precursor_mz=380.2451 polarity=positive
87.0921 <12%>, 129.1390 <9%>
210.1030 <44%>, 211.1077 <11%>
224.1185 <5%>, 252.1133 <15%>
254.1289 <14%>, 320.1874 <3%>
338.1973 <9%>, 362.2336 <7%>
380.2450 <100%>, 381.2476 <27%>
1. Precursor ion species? [M+H]+
2. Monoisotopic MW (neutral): 379.2372
3. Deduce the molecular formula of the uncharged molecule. C22H29N5O
4. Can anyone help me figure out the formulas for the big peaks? 338.1973 C19H24N5O+; 254.1289 C15H16N3O+; 252.1133 C15H14N3O+; 210.1030 C13H12N3+; 87.0921 C4H11N2+
5. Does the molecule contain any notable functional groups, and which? amide; tertiary amine; benzene ring; piperazine; pyrazole; pyrimidine
6. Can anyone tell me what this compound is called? 3-{2,4-dimethylpyrimido[1,2-b]indazol-3-yl}-1-[4-(propan-2-yl)piperazin-1-yl]propan-1-one
7. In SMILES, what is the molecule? Cc1nc2c3ccccc3nn2c(C)c1CCC(=O)N1CCN(C(C)C)CC1
8. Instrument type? Bruker timsTOF Pro 2
9. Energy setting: stepped 20/40/60 eV
10. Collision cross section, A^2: 193.1
